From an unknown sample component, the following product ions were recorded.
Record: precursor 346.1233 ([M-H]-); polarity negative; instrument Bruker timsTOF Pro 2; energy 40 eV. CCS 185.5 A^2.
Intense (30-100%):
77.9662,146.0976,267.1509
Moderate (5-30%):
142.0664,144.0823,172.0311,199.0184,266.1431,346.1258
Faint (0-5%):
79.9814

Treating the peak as [M-H]- leaves a neutral of 346.1233 + 1.0073 = 347.1306 Da.
Elemental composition C17H21N3O3S (+0.6 ppm, RDBE 9), picked from 69 formulas within 10 ppm.
Assign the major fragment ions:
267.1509 C17H19N2O-, loss of HNO2S
172.0311 C6H8N2O2S-, loss of C11H12NO
146.0976 C10H12N-, loss of C7H8N2O3S
144.0823 C10H10N-, loss of C7H10N2O3S
77.9662 NO2S-, loss of C17H20N2O
Our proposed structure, Cc1ccc2c(c1)N(C(=O)c1[nH]c(C)c(S(N)(=O)=O)c1C)CCC2, matches the formula C17H21N3O3S.
